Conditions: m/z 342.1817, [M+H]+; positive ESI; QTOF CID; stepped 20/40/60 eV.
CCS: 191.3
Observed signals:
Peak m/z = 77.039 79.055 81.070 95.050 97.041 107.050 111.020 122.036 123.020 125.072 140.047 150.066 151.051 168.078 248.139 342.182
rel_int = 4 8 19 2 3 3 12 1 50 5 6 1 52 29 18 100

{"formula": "C19H23N3O3", "smiles": "O=C(NC1CCC(Oc2ccccc2)CC1)c1cnn2c1OCCC2"}
